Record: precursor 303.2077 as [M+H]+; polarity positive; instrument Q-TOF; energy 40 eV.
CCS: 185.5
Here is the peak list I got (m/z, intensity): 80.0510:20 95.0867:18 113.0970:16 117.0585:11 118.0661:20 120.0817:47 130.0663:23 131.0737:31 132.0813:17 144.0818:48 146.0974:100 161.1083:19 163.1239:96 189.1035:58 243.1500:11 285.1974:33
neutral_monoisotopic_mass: 302.1994
Dominant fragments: 189.1035 C11H13N2O+; 163.1239 C10H15N2+; 146.0974 C10H12N+
Peak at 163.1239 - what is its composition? C10H15N2+
Which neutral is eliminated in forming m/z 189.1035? C7H14O
Which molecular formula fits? C18H26N2O2
Which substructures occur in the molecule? amide; pyridine; piperidine
Output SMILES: CCC1OCCCC1C(=O)N1CCC(c2ccncc2)CC1
